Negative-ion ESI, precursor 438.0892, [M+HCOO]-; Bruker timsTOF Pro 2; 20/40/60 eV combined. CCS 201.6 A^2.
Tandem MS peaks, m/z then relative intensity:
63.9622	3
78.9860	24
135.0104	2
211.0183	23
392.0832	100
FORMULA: C18H20ClN3O3S
FRAGMENTS: 392.0832 C18H19ClN3O3S-, 211.0183 C8H7N2O3S-, 78.9860 CH3O2S-, 63.9622 O2S-
GROUPS: sulfone; urea; benzene ring; pyridine; pyrrolidine; aryl chloride
SMILES: CS(=O)(=O)c1cccnc1CNC(=O)N1CCC(c2cccc(Cl)c2)C1
NAME: 3-(3-chlorophenyl)-N-[(3-methanesulfonylpyridin-2-yl)methyl]pyrrolidine-1-carboxamide
